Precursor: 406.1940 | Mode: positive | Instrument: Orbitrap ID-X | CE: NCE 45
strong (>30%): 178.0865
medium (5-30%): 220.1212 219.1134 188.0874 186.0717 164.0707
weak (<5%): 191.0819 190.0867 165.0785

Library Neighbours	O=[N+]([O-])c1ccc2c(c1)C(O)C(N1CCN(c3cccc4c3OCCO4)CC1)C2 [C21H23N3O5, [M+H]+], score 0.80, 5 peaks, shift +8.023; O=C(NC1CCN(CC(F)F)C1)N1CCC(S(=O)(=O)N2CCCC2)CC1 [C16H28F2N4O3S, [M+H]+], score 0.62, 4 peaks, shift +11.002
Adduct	[M+H]+
Neutral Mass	405.1853
Candidate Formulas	C22H29FNO3P (-0.5 ppm), C15H31Cl2F2N5O (-1.6 ppm), C18H29ClF5NO (+2.3 ppm), C25H28NO2P (+2.4 ppm), C24H24FN3O2 (+3.6 ppm); 50 CHNOPSFCl formulas within 5 ppm
Formula	C24H24FN3O2
Smiles	C1COc2cccc(N3CCN(Cc4cncc(-c5ccc(F)cc5)c4)CC3)c2O1
Name	Adoprazine
